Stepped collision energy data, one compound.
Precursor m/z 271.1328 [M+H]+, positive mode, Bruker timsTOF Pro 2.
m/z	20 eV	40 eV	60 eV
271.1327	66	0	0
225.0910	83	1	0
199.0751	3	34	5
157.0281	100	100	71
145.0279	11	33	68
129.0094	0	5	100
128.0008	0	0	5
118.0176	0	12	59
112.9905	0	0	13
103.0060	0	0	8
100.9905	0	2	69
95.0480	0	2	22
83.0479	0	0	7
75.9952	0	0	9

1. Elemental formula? C12H19ClN4O
2. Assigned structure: CCOC1CC(CCNc2ncnc(N)c2Cl)C1
